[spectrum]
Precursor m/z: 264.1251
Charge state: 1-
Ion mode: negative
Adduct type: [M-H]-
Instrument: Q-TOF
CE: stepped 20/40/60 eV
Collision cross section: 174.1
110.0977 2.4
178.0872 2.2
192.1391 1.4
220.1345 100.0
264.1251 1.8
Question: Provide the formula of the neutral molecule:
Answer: C14H19NO4
Question: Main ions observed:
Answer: 220.1345 C13H18NO2-
Question: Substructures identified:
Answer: carboxylic acid, amide, furan
Question: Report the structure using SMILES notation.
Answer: CC1CC1CN(C(=O)c1cc(C(=O)O)co1)C(C)C
